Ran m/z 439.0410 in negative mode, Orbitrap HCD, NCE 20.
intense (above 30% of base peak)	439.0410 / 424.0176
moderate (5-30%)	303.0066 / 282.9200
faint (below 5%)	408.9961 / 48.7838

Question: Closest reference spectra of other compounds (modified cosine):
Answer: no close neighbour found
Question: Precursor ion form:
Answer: [M-H]-
Question: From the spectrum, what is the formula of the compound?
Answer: C20H17BrN4O3
Question: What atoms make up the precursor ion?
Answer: C20H16BrN4O3-
Question: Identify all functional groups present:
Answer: phenol; methoxy; aniline nitrogen; benzene ring; imidazole; aryl bromide
Question: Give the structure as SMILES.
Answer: COc1ccc(Nc2c(-c3ccccc3O)nc3cnc(Br)cn23)cc1OC
